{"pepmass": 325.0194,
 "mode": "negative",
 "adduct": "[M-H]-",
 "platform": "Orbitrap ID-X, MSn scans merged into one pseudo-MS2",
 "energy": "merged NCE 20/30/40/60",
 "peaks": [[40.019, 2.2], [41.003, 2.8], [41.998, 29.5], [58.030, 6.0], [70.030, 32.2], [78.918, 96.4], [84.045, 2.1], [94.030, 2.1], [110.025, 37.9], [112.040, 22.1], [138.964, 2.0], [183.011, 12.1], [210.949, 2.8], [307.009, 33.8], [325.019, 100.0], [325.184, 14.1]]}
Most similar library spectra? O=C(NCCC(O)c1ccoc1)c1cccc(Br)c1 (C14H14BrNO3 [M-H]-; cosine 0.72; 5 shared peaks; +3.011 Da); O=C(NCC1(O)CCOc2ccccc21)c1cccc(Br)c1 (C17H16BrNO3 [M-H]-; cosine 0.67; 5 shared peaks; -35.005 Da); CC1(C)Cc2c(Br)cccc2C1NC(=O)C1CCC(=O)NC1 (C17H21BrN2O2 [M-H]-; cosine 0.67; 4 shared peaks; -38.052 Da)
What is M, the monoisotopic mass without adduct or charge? 326.0266
Formula: C13H15BrN2O3
Main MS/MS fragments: 307.009 C13H12BrN2O2-, 110.025 C5H4NO2-, 78.918 Br-
Identify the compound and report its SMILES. COc1cc(Br)cc(CNC(=O)C2CC2C(N)=O)c1
